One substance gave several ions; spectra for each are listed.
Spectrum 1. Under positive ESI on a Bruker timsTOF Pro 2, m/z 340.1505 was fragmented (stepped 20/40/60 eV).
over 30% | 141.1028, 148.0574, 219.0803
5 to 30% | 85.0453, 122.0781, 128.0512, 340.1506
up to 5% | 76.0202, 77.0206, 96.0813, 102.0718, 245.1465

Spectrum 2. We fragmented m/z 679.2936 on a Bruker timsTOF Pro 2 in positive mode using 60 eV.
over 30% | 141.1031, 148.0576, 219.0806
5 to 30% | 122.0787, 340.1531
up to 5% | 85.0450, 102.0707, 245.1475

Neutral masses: 339.1432 from 340.1505 as [M+H]+, 339.1432 from 679.2936 as [2M+H]+.
Formula	C13H23F2N3O3S
Fragments	from the [M+H]+ precursor, 219.0803 C8H15N2O3S+, 148.0574 C6H8F2NO+, 141.1028 C7H13N2O+, 128.0512 C6H7FNO+, 122.0781 C5H10F2N+
Smiles	CS(=O)(=O)NCC1CCCCN1C(=O)N1CCC(F)(F)CC1
